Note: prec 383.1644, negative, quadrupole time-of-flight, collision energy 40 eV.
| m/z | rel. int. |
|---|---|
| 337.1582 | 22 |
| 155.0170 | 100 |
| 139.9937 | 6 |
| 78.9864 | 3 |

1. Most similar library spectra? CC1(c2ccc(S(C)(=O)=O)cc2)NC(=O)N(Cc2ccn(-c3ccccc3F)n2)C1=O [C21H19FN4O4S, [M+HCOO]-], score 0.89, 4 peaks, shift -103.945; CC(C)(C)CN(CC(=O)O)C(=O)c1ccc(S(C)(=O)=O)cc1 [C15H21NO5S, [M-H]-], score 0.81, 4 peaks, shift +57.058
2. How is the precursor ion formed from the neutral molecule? [M+HCOO]-
3. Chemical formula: C17H26N2O3S
4. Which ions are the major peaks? 337.1582 C17H25N2O3S-, 155.0170 C7H7O2S-, 139.9937 C6H4O2S-, 78.9864 CH3O2S-
5. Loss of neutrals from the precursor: CH2O2 (formic acid from the adduct) to 337.1582
6. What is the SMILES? CCC1CCCCN1CCNC(=O)c1ccc(S(C)(=O)=O)cc1
